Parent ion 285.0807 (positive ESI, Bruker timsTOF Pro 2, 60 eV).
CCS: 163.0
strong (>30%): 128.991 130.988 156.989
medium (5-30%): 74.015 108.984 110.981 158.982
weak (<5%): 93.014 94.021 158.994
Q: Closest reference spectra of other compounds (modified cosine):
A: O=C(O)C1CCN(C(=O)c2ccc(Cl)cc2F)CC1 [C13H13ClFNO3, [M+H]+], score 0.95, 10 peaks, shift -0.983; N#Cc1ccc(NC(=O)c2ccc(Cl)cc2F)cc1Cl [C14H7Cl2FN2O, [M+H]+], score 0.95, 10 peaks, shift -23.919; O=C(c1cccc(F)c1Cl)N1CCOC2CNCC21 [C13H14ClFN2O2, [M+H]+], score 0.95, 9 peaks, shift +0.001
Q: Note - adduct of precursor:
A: [M+H]+
Q: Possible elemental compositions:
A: C14H12N4OS (+0.9 ppm), C13H14ClFN2O2 (+2.3 ppm), C9H16O10 (-3.2 ppm), C9H7F3N8 (-4.1 ppm), C9H18FN2O3PS (-9.0 ppm); 39 CHNOPSFCl formulas within 10 ppm
Q: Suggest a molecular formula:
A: C13H14ClFN2O2
Q: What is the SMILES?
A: CC1(C)CNC(=O)CN1C(=O)c1ccc(F)c(Cl)c1
